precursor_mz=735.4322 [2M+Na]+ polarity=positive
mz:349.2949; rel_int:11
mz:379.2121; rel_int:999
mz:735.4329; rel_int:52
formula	C20H28N4O2
instrument	Bruker timsTOF Pro 2
collision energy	20 eV
ccs	276.3
